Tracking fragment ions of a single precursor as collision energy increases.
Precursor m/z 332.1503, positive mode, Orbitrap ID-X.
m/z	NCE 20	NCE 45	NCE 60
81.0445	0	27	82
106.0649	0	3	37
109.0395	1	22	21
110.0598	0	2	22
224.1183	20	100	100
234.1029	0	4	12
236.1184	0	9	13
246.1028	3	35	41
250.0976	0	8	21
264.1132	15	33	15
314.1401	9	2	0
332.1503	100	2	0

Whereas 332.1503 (C19H18N5O+) is the most intense fragment under gentle conditions, 224.1183 (C14H14N3+) prevails under harsh ones.
ADDUCT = [M+H]+
FORMULA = C19H17N5O
SMILES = Cc1cccn2cc(-c3ccccc3NC(=O)Cn3cccn3)nc12
